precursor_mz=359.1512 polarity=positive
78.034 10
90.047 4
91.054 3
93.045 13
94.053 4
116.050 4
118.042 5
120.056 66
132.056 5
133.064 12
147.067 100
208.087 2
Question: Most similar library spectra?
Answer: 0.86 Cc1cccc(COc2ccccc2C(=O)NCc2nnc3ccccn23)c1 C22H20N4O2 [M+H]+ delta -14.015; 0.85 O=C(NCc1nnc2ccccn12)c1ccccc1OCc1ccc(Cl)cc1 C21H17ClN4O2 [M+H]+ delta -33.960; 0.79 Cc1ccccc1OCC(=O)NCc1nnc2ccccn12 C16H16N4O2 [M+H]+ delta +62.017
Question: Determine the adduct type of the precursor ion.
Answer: [M+H]+
Question: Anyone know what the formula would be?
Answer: C21H18N4O2
Question: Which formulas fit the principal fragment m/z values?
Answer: 147.067 C7H7N4+; 133.064 C9H9O+; 132.056 C7H6N3+; 120.056 C6H6N3+; 118.042 C6H4N3+
Question: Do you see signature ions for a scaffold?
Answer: 91.054 = benzyl/tropylium
Question: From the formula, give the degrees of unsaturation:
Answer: 15
Question: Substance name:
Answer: 2-phenoxy-2-phenyl-N-({[1,2,4]triazolo[4,3-a]pyridin-3-yl}methyl)acetamide
Question: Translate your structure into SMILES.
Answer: c1cccc2nnc(CNC(=O)C(Oc3ccccc3)c3ccccc3)n12
Question: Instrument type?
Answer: Bruker timsTOF Pro 2
Question: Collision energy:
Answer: 60 eV
Question: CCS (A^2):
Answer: 187.2
